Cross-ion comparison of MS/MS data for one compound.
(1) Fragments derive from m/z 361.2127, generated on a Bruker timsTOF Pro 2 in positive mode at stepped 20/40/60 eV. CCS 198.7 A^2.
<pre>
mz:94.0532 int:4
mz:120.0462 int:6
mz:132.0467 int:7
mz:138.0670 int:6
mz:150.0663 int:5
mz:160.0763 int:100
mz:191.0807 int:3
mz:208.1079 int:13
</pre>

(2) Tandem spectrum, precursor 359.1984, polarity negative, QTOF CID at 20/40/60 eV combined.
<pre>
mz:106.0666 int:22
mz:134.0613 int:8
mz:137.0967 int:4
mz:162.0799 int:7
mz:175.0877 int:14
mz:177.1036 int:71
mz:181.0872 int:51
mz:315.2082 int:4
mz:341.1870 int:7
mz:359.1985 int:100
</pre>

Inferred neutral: 360.2054 from 361.2127 as [M+H]+; 360.2057 from 359.1984 as [M-H]-
1. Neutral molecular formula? C20H28N2O4
2. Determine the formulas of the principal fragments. from the [M+H]+ precursor, 160.0763 C10H10NO+, 150.0663 C9H10O2+, 138.0670 C8H10O2+, 132.0467 C8H6NO+, 120.0462 C7H6NO+
3. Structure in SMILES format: Cc1ccc(NC(=O)CC2(C(=O)O)CCCCCC2)c(C(=O)N(C)C)c1
